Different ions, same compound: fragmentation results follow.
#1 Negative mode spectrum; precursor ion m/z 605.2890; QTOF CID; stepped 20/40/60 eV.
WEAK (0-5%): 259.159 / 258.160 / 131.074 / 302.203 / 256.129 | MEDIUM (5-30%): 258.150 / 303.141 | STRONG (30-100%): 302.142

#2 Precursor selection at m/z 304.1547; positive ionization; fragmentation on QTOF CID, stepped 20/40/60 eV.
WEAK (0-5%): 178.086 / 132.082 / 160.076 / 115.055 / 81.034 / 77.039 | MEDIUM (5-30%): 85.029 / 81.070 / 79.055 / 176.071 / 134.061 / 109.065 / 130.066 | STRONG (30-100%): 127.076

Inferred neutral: 303.1481 from 605.2890 as [2M-H]-, 303.1474 from 304.1547 as [M+H]+
- Top-ranked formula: C17H21NO4
- Assign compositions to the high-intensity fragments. from the [M+H]+ precursor, 176.071 C10H10NO2+; 127.076 C7H11O2+; 85.029 C4H5O2+; 81.070 C6H9+; 79.055 C6H7+
- Structure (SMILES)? O=C(CCC1CCCO1)Nc1ccc(C2CC2C(=O)O)cc1
- Compound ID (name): rac-(1R,2R)-2-{4-[3-(oxolan-2-yl)propanamido]phenyl}cyclopropane-1-carboxylic acid
